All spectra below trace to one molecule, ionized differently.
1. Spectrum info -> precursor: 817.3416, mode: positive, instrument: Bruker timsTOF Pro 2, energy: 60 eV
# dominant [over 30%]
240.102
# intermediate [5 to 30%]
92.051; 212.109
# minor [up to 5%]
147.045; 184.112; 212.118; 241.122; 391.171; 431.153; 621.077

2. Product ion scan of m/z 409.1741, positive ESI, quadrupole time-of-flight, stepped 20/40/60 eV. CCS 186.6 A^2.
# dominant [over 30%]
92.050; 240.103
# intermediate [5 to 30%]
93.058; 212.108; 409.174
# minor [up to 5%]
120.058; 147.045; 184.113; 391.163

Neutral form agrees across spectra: 408.1672 from 817.3416 as [2M+H]+, 408.1668 from 409.1741 as [M+H]+.
Which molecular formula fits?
C21H23F3N2O3
Major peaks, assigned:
from the [2M+H]+ precursor, 240.102 C15H14NO2+
Structure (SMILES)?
Cc1cc(C(=O)N2CCCC2C(O)C(F)(F)F)cc(C)c1OCc1cccnc1
Compound:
1-(1-{3,5-dimethyl-4-[(pyridin-3-yl)methoxy]benzoyl}pyrrolidin-2-yl)-2,2,2-trifluoroethan-1-ol
